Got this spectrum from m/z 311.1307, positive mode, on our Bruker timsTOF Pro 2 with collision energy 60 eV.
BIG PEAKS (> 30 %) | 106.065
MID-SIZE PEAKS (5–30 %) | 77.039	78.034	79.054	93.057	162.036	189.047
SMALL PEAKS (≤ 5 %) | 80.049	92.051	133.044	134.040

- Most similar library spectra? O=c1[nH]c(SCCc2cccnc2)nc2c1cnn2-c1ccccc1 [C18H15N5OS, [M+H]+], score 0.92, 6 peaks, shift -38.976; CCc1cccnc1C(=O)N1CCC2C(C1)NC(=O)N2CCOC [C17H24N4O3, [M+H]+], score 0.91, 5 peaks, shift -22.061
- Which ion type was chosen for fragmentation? [M+H]+
- Empirical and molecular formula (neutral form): C17H15FN4O
- Going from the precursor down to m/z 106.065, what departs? C10H8FN3O
- Rings/DBs: 12
- Candidate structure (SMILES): O=C(NCCc1cccnc1)c1c[nH]nc1-c1ccccc1F
